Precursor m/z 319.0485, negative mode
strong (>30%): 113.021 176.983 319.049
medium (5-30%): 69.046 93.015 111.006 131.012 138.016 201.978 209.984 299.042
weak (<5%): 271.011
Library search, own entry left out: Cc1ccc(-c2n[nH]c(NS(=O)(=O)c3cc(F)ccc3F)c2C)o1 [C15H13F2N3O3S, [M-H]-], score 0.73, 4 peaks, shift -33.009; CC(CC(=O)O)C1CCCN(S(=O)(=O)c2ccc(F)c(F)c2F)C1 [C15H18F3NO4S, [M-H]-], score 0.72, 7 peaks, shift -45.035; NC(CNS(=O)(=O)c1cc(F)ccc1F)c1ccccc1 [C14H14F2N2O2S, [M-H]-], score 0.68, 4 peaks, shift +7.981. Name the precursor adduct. [M-H]-. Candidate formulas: C9H5F5N8 (+0.1 ppm), C11H11F3N4O2S (+0.9 ppm), C18H12ClF3 (-6.8 ppm), C13H10ClFN6O (-9.6 ppm); 87 CHNOPSFCl formulas within 10 ppm. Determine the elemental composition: C11H11F3N4O2S. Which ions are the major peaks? 299.042 C11H9F2N4O2S-; 209.984 C6H3F3NO2S-; 176.983 C6H3F2O2S-; 131.012 C6H2F3-; 113.021 C6H3F2-. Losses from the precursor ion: FH (hydrogen fluoride) to 299.042. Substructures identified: sulfonamide, benzene ring, aryl fluoride. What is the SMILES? CCn1cnnc1CNS(=O)(=O)c1ccc(F)c(F)c1F. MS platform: Bruker timsTOF Pro 2. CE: stepped 20/40/60 eV. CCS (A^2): 162.9.
